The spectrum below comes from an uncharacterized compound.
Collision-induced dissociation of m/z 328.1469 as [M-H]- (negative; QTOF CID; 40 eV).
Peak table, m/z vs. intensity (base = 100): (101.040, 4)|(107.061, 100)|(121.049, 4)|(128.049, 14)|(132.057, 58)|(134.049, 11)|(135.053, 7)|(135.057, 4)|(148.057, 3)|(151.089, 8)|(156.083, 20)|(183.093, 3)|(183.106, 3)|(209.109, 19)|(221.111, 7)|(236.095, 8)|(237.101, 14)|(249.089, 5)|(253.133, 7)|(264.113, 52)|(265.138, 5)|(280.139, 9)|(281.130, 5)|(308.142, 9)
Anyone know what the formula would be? C18H20FN3O2
Write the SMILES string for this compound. CC1Cc2c(C(=O)N3CCc4cccc(F)c4C3)n[nH]c2C(C)O1
